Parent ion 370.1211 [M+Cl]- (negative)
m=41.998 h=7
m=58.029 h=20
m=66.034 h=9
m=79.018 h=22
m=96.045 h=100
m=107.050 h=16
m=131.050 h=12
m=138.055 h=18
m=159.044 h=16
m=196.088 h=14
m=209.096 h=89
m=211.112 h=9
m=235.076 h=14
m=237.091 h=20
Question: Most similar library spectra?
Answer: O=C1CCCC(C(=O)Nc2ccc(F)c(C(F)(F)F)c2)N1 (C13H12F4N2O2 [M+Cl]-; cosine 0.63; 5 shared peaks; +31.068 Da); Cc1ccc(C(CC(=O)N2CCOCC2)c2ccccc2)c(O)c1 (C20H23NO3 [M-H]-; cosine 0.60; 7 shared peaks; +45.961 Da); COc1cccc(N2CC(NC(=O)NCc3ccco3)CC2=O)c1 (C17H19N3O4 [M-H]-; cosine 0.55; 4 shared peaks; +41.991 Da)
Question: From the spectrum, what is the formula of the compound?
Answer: C21H21NO3
Question: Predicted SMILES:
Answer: Cc1ccc(O)c(C(CC(=O)NCc2ccco2)c2ccccc2)c1
Question: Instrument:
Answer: Orbitrap ID-X
Question: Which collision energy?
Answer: NCE 60%
